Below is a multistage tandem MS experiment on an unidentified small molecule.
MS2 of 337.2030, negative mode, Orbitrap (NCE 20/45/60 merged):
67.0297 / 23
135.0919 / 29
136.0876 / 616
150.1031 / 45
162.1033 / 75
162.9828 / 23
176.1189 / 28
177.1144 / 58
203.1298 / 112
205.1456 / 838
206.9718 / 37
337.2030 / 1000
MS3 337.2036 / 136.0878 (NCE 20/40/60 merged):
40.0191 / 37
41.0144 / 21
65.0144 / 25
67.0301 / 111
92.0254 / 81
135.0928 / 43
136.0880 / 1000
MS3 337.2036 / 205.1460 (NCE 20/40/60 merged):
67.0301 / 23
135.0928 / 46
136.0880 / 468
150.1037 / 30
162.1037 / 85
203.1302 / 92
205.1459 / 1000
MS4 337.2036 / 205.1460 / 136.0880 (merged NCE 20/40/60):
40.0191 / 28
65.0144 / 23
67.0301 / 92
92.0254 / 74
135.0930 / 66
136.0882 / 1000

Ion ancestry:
C20H25N4O-, minus C13H15NO gives C7H10N3-
C20H25N4O-, minus C9H8O gives C11H17N4-, minus C4H7N gives C7H10N3-
adduct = [M-H]-
formula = C20H26N4O
smiles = C(Cc1ccccc1)C(=O)N1CCC(Nc2ccnc(C(C)C)n2)C1
